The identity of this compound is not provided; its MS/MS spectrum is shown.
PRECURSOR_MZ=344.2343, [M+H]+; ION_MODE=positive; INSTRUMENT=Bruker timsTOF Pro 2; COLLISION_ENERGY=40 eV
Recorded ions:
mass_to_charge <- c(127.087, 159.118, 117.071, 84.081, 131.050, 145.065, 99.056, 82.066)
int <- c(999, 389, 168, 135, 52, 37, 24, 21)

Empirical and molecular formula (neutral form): C20H29N3O2. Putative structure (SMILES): CC1(C)CCC(CC(=O)NC2CCN(C(N)=O)CC2)c2ccccc21.
